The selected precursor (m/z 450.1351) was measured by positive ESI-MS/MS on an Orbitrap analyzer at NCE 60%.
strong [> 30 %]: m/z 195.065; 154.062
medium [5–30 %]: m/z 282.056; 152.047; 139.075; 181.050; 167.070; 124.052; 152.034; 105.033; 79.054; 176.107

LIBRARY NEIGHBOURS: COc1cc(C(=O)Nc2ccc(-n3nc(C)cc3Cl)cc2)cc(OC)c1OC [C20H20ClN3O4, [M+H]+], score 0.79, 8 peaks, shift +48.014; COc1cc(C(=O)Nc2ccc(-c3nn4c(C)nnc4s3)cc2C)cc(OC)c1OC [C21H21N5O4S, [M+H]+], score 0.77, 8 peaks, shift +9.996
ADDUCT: [M+H]+
FORMULA: C25H20FNO6
FRAGMENTS: 282.056 C16H9FNO3+, 195.065 C10H11O4+, 154.062 C8H10O3+
SMILES: COc1cc(C(=O)Nc2ccc3oc(-c4ccccc4F)cc(=O)c3c2)cc(OC)c1OC
